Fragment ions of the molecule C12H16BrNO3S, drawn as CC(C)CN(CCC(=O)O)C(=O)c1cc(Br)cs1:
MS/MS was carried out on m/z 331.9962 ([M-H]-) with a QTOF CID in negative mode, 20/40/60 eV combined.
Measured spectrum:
Large (above 30% of base peak): 160.907,259.974. Medium (5-30%): 78.920,331.996.
